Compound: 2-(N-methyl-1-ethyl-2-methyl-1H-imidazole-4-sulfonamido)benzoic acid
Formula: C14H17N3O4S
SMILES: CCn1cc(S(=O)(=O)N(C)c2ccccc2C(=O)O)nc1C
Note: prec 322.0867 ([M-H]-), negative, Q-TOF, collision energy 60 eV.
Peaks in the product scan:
+++ (>30%): 80.038 [C4H4N2-], 95.025, 96.033, 109.077 [C6H9N2-], 170.072
++ (5-30%): 141.046, 143.999 [C4H4N2O2S-], 155.048, 156.056, 157.077, 171.080, 182.073
+ (<5%): 63.962 [O2S-], 65.014, 155.062, 169.078
CCS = 169.9
